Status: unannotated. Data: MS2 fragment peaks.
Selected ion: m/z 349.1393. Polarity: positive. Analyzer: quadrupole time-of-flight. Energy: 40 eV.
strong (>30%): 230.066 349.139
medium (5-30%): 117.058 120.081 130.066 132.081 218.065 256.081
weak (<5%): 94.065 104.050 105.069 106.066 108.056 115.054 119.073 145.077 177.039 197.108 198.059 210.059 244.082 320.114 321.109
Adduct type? [M+H]+. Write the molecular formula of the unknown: C16H15F3N6. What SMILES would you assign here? Cc1cc(N2CCC(c3ccncc3)C2)n2nc(C(F)(F)F)nc2n1.
